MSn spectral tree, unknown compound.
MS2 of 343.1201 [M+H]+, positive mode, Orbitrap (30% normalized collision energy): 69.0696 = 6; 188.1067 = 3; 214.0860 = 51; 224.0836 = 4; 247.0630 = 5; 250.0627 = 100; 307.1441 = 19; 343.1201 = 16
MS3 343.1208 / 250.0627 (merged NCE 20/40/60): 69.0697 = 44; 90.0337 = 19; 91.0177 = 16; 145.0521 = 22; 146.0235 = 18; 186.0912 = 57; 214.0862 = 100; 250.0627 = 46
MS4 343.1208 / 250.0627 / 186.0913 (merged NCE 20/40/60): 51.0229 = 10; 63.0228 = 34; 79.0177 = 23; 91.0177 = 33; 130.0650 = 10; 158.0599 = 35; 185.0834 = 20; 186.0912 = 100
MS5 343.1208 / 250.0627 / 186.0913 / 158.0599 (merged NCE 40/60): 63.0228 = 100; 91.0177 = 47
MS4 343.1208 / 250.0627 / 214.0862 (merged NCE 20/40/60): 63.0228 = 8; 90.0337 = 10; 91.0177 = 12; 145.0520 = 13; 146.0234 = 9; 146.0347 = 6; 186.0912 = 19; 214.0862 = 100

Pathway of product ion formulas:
C19H20ClN2O2+, minus C6H7N gives C13H13ClNO2+, minus CHClO gives C12H12NO+, minus C2H4 gives C10H8NO+
C19H20ClN2O2+, minus C6H7N gives C13H13ClNO2+, minus ClH gives C13H12NO2+
Question: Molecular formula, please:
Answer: C19H19ClN2O2
Question: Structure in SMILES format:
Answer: O=C(Nc1ccccc1)c1ccc(Cl)c(NC(=O)C2CCCC2)c1
